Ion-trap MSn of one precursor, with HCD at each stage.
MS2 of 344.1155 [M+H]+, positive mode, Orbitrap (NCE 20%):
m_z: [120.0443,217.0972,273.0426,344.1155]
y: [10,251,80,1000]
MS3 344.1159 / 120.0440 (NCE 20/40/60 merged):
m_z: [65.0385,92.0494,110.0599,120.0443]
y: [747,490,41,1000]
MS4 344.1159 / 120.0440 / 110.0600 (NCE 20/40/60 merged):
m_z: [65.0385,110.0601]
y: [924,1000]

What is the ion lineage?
C18H19ClN3O2+, minus C11H13ClN2O gives C7H6NO+
{"formula": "C18H18ClN3O2", "smiles": "O=C(Nc1ccc(C(=O)N2CCCC2)cc1)Nc1cccc(Cl)c1", "name": "N-(3-chlorophenyl)-N'-[4-(1-pyrrolidinylcarbonyl)phenyl]urea"}
